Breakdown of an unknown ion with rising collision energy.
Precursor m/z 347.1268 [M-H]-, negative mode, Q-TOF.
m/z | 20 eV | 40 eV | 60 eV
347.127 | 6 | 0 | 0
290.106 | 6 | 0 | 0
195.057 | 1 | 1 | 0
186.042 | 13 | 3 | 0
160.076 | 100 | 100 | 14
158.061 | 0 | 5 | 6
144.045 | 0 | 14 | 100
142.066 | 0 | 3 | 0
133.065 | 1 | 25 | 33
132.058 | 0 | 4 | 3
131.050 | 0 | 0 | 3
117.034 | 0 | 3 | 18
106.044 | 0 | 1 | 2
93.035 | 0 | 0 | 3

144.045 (C9H6NO-) becomes the base peak at high energy, while 160.076 (C10H10NO-) holds that role at low energy.
FRAGMENTS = 186.042 C8H4N5O-, 160.076 C10H10NO-, 144.045 C9H6NO-, 133.065 C9H9O-, 117.034 C8H5O-
FORMULA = C18H16N6O2
SMILES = CN(Cc1cc2ccccc2o1)C(=O)Nc1cnn(-c2ncccn2)c1
